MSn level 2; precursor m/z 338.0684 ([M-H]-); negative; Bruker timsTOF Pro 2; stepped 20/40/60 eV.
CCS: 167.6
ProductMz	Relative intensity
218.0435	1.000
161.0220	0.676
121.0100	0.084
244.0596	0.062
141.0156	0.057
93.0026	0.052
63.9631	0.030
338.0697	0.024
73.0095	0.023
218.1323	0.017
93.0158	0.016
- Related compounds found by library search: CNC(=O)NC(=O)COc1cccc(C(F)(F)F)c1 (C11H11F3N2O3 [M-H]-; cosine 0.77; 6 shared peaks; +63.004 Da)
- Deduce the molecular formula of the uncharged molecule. C13H16F3NO4S
- What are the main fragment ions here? 218.0435 C9H7F3NO2-, 161.0220 C7H4F3O-, 121.0100 C7H2FO-
- Structure, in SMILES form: CCS(=O)(=O)CCN(C)C(=O)c1ccc(C(F)(F)F)cc1O
